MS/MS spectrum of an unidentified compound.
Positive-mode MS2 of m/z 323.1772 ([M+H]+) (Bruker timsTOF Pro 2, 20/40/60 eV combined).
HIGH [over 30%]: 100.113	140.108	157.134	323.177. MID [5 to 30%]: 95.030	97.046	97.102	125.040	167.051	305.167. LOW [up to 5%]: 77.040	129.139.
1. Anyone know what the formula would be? C17H23FN2O3
2. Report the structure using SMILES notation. O=C(CCOc1ccccc1F)NC1C(=O)NCC1(CC)CC
